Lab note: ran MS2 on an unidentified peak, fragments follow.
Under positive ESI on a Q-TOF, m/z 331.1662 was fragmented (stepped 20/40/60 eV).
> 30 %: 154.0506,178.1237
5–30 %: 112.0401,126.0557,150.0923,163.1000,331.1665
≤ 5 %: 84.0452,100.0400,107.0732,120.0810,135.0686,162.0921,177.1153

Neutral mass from [M+H]+: 331.1662 - 1.0073 = 330.1589 Da.
Formula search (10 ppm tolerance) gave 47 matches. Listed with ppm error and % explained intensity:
C15H23FN2O5 -0.5 ppm, 100%
C18H22N2O4 +2.9 ppm, 100%
C12H23N6O3P +6.1 ppm, 100%
C15H26N2O4S -7.3 ppm, 100%
Tied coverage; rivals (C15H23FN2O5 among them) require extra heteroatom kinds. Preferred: C18H22N2O4, +2.9 ppm, RDBE 9.
Candidate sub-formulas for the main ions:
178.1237 C11H16NO+, loss of C7H7NO3
163.1000 C10H13NO+, loss of C8H10NO3
162.0921 C10H12NO+, loss of C8H11NO3
154.0506 C7H8NO3+, loss of C11H15NO
150.0923 C9H12NO+, loss of C9H11NO3
135.0686 C8H9NO+, loss of C10H14NO3
126.0557 C6H8NO2+, loss of C12H15NO2
112.0401 C5H6NO2+, loss of C13H17NO2
Substructure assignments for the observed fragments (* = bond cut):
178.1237 *N1CCCc2c(C)ccc(OC)c21
154.0506 *C(=O)CCN1C(=O)CCC1=O
126.0557 *CCN1C(=O)CCC1=O
112.0401 *CN1C(=O)CCC1=O
Annotation: COc1ccc(C)c2c1N(C(=O)CCN1C(=O)CCC1=O)CCC2, C18H22N2O4
